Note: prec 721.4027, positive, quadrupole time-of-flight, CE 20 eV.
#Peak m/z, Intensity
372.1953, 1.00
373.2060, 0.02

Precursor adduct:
[2M+Na]+
Give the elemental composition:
C20H28FNO3
Write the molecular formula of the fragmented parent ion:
C40H56F2N2NaO6+
